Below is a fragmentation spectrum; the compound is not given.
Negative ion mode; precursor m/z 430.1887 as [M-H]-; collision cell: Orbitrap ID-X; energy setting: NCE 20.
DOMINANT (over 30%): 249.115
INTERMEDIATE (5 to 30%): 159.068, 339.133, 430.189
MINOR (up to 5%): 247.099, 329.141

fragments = 339.133 C17H17N5O3-
formula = C24H25N5O3
smiles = c1cccc(-c2nc3n(Cc4ccccc4)c(C)c(CC(=O)NCCOC)c(=O)n3n2)c1
name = 2-{4-BENZYL-5-METHYL-7-OXO-2-PHENYL-4H,7H-[1,2,4]TRIAZOLO[1,5-A]PYRIMIDIN-6-YL}-N-(2-METHOXYETHYL)ACETAMIDE
